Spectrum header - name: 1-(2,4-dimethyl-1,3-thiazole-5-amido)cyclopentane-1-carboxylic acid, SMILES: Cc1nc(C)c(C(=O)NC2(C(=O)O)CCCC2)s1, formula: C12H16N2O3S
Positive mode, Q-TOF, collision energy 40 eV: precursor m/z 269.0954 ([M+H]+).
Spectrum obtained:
70.996=89, 73.012=74, 84.082=333, 112.022=170, 114.038=491, 140.017=1000, 157.044=232, 223.091=421
CCS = 162.1
